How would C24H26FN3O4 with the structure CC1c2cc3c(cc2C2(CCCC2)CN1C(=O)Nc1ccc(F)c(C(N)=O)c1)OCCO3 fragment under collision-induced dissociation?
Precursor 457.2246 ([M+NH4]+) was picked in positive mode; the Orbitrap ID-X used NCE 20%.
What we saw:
```text
440.198; 100
278.130; 6
260.164; 27
243.137; 10
224.083; 4
217.122; 5
163.075; 13
44.049; 4
```
